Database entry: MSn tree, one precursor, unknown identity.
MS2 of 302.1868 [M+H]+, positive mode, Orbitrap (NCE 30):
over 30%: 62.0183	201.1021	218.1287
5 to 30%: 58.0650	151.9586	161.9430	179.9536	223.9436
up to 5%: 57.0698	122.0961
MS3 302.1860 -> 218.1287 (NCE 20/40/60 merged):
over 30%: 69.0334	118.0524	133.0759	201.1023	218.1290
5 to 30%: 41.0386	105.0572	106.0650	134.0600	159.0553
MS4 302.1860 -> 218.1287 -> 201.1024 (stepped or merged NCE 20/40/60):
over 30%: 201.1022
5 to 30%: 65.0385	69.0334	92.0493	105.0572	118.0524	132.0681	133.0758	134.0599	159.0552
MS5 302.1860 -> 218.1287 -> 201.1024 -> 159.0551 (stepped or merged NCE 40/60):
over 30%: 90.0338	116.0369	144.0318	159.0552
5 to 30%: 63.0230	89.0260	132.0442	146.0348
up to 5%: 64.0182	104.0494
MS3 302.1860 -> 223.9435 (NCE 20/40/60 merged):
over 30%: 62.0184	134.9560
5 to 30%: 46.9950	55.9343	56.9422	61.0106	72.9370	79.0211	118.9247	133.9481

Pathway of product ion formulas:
C17H24N3O2+ -(C5H8O)-> C12H16N3O+ -(H3N)-> C12H13N2O+ -(C3H6)-> C9H7N2O+
Assigned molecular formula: C17H23N3O2. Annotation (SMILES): CCCCC(=O)NN=C(C)c1cccc(NC(=O)C2CC2)c1.
